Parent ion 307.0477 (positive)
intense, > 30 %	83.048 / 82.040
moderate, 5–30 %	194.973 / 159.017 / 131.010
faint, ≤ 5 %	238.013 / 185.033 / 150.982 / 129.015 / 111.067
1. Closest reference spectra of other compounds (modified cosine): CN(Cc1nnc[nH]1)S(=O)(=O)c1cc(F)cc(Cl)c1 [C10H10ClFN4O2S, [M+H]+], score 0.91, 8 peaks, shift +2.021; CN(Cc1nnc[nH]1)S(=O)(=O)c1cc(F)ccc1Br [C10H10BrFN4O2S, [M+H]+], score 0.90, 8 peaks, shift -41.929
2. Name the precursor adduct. [M+H]+
3. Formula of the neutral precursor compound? C10H9F3N4O2S
4. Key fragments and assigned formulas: 194.973 C6H2F3O2S+; 131.010 C6H2F3+; 82.040 C3H4N3+
5. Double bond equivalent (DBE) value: 7
6. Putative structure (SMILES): CN(Cc1nnc[nH]1)S(=O)(=O)c1cc(F)c(F)c(F)c1
7. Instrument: Bruker timsTOF Pro 2
8. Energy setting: 40 eV
9. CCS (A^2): 166.3
